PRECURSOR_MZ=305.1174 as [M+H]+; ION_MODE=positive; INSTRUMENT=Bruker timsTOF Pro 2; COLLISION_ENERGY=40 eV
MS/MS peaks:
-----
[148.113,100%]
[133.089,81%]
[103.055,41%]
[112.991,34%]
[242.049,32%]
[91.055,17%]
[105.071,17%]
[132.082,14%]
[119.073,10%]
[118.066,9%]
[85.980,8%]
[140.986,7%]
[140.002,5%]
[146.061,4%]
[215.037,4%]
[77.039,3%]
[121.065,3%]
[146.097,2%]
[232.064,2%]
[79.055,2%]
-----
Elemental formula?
C15H17ClN4O
Predicted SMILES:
CN(C)CC(NC(=O)c1ncncc1Cl)c1ccccc1
